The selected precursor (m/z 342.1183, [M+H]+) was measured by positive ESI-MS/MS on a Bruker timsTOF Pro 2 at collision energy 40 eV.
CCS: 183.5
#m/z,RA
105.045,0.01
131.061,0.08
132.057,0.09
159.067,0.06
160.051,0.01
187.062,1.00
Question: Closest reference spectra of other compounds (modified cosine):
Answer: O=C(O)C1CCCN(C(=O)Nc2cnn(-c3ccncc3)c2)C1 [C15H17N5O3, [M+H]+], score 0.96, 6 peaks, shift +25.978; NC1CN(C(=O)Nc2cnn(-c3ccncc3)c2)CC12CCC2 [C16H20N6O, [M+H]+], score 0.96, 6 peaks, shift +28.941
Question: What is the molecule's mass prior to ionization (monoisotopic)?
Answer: 341.1100
Question: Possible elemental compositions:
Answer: C11H24ClN5OS2 (-0.2 ppm), C14H14F3N5O2 (+3.1 ppm), C17H13F2N5O (+6.5 ppm); 65 CHNOPSFCl formulas within 10 ppm
Question: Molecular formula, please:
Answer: C14H14F3N5O2
Question: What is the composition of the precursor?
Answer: C14H15F3N5O2+
Question: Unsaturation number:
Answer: 9
Question: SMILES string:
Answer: COC1(C(F)(F)F)CN(C(=O)Nc2cnn(-c3ccncc3)c2)C1
